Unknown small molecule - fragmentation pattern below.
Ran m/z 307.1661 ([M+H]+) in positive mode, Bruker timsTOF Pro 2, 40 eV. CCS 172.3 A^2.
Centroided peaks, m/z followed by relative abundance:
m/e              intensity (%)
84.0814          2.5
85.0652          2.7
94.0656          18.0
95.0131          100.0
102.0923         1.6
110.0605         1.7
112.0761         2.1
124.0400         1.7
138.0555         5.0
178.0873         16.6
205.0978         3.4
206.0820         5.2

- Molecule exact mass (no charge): 306.1580
- Proposed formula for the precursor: C16H23N2O4+
- Exercise: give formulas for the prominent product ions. 178.0873 C10H12NO2+; 95.0131 C5H3O2+; 94.0656 C6H8N+
- Give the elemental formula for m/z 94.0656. C6H8N+
- Which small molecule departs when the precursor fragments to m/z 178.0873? C6H11NO2
- Diagnostic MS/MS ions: 84.0814 = tetrahydropyridinium (piperidine type)
- What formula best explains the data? C16H22N2O4
- Calculate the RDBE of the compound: 7
- Which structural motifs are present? amide; piperidine; furan
- Report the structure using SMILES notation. O1CCCC1CNC(=O)C1CCCN(C(=O)c2ccco2)C1
